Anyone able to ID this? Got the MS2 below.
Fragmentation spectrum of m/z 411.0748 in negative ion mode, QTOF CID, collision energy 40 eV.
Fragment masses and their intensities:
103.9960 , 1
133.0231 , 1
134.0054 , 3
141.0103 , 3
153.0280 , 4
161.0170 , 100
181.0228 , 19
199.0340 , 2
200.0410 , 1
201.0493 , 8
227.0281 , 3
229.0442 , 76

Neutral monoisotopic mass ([M-H]-): 411.0748 + 1.0073 = 412.0821 Da
Mass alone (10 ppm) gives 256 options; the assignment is C17H15F3N4O3S, error +0.9 ppm, RDBE 11.
Identify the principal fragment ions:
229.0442 C12H9N2OS-, loss of C5H5F3N2O2
181.0228 C5H4F3N2O2-, loss of C12H10N2OS
161.0170 C5H3F2N2O2-, loss of C12H11FN2OS
153.0280 C4H4F3N2O-, loss of C13H10N2O2S
141.0103 C5H2FN2O2-, loss of C12H12F2N2OS
Structure: Cc1nc(-c2ccco2)nc2sc(C(=O)NCC(=O)NCC(F)(F)F)c(C)c12 (C17H15F3N4O3S).
